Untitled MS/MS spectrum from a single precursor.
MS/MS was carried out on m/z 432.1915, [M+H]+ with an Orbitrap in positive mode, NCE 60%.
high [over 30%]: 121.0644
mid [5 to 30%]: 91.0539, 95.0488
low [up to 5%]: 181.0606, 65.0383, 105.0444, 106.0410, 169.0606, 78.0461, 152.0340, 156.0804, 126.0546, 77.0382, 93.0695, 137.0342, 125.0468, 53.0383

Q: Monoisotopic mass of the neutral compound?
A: 431.1845
Q: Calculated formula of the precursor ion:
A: C25H26N3O4+
Q: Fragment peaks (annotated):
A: 181.0606 C8H9N2O3+, 121.0644 C8H9O+, 95.0488 C6H7O+, 91.0539 C7H7+
Q: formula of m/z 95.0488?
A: C6H7O+
Q: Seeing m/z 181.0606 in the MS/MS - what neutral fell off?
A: C17H17NO
Q: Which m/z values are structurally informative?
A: 91.0539 = benzyl/tropylium
Q: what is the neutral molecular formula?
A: C25H25N3O4
Q: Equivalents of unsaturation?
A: 15
Q: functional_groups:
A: amide; methoxy; benzene ring; pyridine; indole
Q: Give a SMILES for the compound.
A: COc1cccc(COc2cn(C)c(C(=O)NCCc3c[nH]c4ccccc34)cc2=O)c1
